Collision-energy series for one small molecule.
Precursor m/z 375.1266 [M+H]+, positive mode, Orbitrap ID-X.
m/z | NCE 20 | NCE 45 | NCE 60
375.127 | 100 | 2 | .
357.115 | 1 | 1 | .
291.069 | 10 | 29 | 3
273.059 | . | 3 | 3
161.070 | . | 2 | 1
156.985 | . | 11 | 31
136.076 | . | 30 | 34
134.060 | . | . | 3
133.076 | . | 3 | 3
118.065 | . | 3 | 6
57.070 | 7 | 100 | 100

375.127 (C20H21ClFN2O2+) is most intense at low collision energy but is overtaken by 57.070 (C4H9+) at high collision energy.
1. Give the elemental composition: C20H20ClFN2O2
2. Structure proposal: CC(C)(C)C(=O)N1CCc2ccc(NC(=O)c3ccc(F)cc3Cl)cc21
